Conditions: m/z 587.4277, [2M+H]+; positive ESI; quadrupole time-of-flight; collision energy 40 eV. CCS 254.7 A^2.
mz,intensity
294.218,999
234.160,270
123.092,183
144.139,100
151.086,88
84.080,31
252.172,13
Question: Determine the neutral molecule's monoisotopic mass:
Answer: 293.2103
Question: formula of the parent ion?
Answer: C32H55N6O4+
Question: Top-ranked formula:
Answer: C16H27N3O2
Question: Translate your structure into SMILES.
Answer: Cc1n[nH]c(C)c1C(C)C(=O)N1CCC(OC(C)C)CC1
Question: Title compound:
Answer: 2-(3,5-dimethyl-1H-pyrazol-4-yl)-1-[4-(propan-2-yloxy)piperidin-1-yl]propan-1-one
